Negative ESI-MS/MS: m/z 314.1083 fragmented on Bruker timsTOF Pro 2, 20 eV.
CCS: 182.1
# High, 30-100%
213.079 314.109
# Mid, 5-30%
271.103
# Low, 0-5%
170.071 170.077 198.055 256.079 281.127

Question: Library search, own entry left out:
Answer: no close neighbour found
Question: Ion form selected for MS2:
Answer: [M-H]-
Question: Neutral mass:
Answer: 315.1154
Question: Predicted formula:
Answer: C15H17N5OS
Question: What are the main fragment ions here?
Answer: 271.103 C14H15N4S-; 170.071 C10H8N3-
Question: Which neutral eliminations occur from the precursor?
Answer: CHNO (isocyanic acid) to 271.103
Question: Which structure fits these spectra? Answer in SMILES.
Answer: CCCc1nsc(NC(=O)N(C)Cc2ccc(C#N)cc2)n1
